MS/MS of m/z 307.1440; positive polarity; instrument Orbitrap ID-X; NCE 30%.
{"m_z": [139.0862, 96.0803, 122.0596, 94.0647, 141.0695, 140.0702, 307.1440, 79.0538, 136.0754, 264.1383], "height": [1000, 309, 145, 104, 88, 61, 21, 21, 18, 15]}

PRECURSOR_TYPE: [M+H]+
Give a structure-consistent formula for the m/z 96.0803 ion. C6H10N+
Which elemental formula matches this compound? C19H18N2O2
SMILES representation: O=C(Cc1cccc2ccccc12)Nc1onc2c1CCCC2
